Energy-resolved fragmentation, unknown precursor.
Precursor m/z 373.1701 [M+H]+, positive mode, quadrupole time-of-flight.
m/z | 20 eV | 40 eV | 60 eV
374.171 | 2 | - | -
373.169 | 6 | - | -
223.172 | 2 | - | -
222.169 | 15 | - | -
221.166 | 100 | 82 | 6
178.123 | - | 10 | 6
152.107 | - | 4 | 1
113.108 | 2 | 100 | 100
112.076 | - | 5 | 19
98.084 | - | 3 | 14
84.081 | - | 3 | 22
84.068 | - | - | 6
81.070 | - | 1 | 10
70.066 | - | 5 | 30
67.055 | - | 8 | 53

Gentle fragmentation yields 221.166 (C13H21N2O+) as the main ion, while stronger fragmentation makes 113.108 (C6H13N2+) the main ion.
{"fragments": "221.166 C13H21N2O+; 178.123 C11H16NO+; 113.108 C6H13N2+; 112.076 C6H10NO+; 98.084 C5H10N2+; 84.081 C5H10N+; 70.066 C4H8N+; 67.055 C5H7+", "formula": "C19H24N4O2S", "smiles": "C1CN(C(C)c2nc(-c3cccs3)no2)CCN1C(=O)CC1C=CCC1"}
